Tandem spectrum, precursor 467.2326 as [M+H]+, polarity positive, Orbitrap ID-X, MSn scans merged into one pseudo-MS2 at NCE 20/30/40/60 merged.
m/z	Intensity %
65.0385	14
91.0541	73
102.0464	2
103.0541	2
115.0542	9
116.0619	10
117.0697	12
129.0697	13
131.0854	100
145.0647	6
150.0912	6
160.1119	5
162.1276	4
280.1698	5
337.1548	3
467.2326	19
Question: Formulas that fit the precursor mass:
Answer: C30H30N2O3 (-0.7 ppm), C25H30F4N2O2 (+2.1 ppm), C23H27FN8O2 (+2.6 ppm), C21H38O9S (+3.6 ppm); 90 CHNOPSFCl formulas within 5 ppm
Question: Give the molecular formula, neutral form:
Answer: C30H30N2O3
Question: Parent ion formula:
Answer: C30H31N2O3+
Question: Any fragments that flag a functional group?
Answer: 91.0541 = benzyl/tropylium
Question: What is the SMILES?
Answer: CN(C(=O)C1C2C3C=CC(C4C(=O)N(Cc5ccccc5)C(=O)C34)C12)C1CC(c2ccccc2)C1
